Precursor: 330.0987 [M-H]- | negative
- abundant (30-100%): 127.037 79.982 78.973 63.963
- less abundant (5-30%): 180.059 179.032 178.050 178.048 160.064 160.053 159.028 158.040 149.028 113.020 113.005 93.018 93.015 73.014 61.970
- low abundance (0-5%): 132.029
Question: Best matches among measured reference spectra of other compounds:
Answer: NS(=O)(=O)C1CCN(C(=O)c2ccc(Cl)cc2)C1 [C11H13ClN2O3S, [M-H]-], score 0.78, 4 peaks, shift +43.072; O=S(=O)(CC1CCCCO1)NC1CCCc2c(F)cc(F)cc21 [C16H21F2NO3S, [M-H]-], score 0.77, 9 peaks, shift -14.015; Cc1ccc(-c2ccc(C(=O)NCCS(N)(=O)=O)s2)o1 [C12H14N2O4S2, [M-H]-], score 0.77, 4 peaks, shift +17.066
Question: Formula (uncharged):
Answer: C15H19F2NO3S
Question: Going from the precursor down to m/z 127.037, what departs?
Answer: C8H13NO3S
Question: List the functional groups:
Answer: sulfonamide, benzene ring, aryl fluoride
Question: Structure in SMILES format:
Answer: O=S(=O)(CC1CCCO1)NC1CCCc2c(F)cc(F)cc21
Question: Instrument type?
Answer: Bruker timsTOF Pro 2
Question: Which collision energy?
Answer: 60 eV
Question: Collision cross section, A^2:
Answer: 173.7
